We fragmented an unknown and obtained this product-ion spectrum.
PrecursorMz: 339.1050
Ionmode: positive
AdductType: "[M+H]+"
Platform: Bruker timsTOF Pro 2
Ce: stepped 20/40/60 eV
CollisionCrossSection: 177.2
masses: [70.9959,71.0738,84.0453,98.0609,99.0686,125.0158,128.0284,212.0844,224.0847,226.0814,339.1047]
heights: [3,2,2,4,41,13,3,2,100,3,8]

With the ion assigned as [M+H]+, the free molecule has mass 339.1050 - 1.0073 = 338.0977.
Formula: C15H19ClN4OS, +2.7 ppm, RDBE 8 (one of 88 candidates at 10 ppm).
Assign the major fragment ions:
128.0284 C4H6N3S+, loss of C11H14ClNO
125.0158 C7H6Cl+, loss of C8H14N4OS; chlorobenzyl
98.0609 C5H8NO+, loss of C10H12ClN3S
Formula C15H19ClN4OS - structure CN1CCOC(C(NCc2csnn2)c2ccc(Cl)cc2)C1.
Stereoisomers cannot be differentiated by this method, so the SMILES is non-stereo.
